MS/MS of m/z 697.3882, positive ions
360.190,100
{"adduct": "[2M+Na]+", "formula": "C17H27N3O4", "fragments": "360.190 C17H27N3NaO4+", "instrument": "Bruker timsTOF Pro 2", "collision_energy": "stepped 20/40/60 eV", "ccs": "274.5"}
